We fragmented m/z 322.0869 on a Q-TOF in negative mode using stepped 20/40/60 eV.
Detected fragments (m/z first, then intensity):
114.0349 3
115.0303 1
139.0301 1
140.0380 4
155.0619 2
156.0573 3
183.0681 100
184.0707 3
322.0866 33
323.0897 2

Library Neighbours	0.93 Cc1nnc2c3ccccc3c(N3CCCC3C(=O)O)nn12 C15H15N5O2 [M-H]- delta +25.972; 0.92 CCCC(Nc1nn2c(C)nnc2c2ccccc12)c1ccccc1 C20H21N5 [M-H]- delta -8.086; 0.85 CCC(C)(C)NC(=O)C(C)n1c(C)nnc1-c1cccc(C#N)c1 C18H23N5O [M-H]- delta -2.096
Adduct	[M-H]-
Candidate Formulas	C17H14ClN5 (+1.2 ppm), C12H19FNO6P (+2.4 ppm), C7H20ClFN5O4P (+5.0 ppm), C14H18ClN5S (-9.2 ppm), C11H21N3O4S2 (-9.8 ppm); 65 CHNOPSFCl formulas within 10 ppm
Formula	C17H14ClN5
Smiles	Cc1nnc2c3ccccc3c(NCc3ccccc3Cl)nn12
